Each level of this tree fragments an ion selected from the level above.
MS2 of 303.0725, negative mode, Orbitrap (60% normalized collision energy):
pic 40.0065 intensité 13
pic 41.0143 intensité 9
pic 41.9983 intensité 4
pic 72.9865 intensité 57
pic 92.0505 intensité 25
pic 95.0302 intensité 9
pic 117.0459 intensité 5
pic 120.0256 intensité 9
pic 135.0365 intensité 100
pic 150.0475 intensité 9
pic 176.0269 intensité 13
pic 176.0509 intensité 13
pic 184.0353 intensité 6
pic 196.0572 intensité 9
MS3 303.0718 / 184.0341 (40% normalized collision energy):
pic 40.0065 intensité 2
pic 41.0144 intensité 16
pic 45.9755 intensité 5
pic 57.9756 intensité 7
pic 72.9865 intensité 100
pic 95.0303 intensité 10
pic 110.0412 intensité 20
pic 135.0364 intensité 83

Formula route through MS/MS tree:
C14H12FN4OS-, minus C7H5NO gives C7H7FN3S-
Precursor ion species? [M-H]-. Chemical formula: C14H13FN4OS. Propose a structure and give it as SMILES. c1(NC(=S)NNC(=O)Nc2ccccc2)ccc(F)cc1.
